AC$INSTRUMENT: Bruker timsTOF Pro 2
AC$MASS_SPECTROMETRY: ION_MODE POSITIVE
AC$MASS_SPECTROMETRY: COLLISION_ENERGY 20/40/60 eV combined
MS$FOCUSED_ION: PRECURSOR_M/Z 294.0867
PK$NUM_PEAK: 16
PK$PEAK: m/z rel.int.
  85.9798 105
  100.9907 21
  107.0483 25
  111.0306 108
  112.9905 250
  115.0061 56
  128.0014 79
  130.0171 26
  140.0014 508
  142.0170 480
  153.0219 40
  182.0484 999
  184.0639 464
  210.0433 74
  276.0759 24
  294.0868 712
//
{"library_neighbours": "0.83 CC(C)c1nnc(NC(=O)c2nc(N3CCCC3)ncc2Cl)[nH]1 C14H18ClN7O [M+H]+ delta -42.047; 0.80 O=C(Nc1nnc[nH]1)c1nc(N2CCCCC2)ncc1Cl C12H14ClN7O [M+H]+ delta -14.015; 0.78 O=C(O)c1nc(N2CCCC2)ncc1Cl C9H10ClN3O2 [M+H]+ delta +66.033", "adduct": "[M+H]+", "neutral_mass": "293.0792", "candidate_formulas": "C11H12ClN7O (+0.8 ppm), C9H17ClN5O2P (-4.8 ppm), C8H18ClF2N3O2S (+6.1 ppm), C14H10F3N3O (+6.2 ppm), C13H21Cl2NS (+7.7 ppm); 40 CHNOPSFCl formulas within 10 ppm", "formula": "C11H12ClN7O", "fragments": "210.0433 C9H9ClN3O+, 184.0639 C8H11ClN3+, 182.0484 C8H9ClN3+, 142.0170 C5H5ClN3+, 140.0014 C5H3ClN3+, 128.0014 C4H3ClN3+, 112.9905 C4H2ClN2+, 111.0306 C3H3N4O+", "rdbe": "9", "groups": "amide, pyrrolidine, pyrimidine, aryl chloride", "smiles": "c1nc(N2CCCC2)nc(C(=O)Nc2nnc[nH]2)c1Cl"}
